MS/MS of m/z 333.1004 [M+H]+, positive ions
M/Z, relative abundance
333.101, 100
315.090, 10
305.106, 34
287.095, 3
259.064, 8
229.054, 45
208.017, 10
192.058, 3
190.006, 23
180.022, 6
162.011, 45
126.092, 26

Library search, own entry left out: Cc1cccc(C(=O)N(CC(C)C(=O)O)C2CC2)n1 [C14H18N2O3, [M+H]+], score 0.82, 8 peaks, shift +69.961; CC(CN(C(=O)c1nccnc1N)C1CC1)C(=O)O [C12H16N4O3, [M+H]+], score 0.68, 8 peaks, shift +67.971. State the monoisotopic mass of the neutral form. 332.0928. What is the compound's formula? C17H17ClN2O3. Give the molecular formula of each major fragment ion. 315.090 C17H16ClN2O2+; 305.106 C16H18ClN2O2+; 259.064 C14H12ClN2O+; 229.054 C13H10ClN2+; 190.006 C10H5ClNO+; 162.011 C9H5ClN+; 126.092 C7H12NO+. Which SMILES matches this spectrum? CC(CN(C(=O)c1ccc2ccc(Cl)cc2n1)C1CC1)C(=O)O. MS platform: Bruker timsTOF Pro 2. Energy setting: 20 eV. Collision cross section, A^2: 173.5.
